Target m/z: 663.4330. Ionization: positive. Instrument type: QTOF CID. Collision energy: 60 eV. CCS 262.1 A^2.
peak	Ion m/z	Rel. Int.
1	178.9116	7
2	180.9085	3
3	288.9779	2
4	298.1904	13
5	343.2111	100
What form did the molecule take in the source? [2M+Na]+
Neutral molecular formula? C17H28N4O2
